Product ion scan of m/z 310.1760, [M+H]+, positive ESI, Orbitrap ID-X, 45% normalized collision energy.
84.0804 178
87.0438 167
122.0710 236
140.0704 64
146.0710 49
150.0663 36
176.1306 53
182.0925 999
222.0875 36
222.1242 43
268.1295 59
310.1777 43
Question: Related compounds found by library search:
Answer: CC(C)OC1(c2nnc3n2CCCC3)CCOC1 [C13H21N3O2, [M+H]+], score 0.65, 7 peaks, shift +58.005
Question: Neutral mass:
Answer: 309.1689
Question: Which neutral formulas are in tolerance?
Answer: C13H25F2N3OS (+0.3 ppm), C15H23N3O4 (-0.4 ppm), C9H24N7O3P (+2.9 ppm), C8H20F5N7 (-4.2 ppm); 9 CHNOPSFCl formulas within 5 ppm
Question: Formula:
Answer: C15H23N3O4
Question: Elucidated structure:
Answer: COC(=O)C1CCn2c(nnc2C2(OC(C)C)CCOC2)C1
